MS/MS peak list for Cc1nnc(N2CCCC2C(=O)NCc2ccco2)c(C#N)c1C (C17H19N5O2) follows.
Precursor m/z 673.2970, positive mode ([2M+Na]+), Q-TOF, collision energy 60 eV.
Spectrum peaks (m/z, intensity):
m/e	intensity %	Ion
126.0550	4	C6H8NO2+
138.0916	3	C8H12NO+
155.1172	5
165.0691	5
183.1153	3
184.0799	6
184.1201	4
201.1146	100	C11H13N4+
229.1096	27	C12H13N4O+
348.1428	93	C17H19N5NaO2+
